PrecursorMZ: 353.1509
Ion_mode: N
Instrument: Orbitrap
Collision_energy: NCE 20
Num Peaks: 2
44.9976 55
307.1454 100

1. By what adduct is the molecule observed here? [M+HCOO]-
2. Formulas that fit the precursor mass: C10H22FN6O2P (+0.4 ppm), C19H20N2O2 (+0.7 ppm), C16H24ClF3 (+2.7 ppm); 14 CHNOPSFCl formulas within 5 ppm
3. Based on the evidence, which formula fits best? C19H20N2O2
4. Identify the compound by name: N-[3-(2-oxopyrrolidin-1-yl)phenyl]-3-phenylpropanamide
5. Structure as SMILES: O=C(CCc1ccccc1)Nc1cccc(N2CCCC2=O)c1
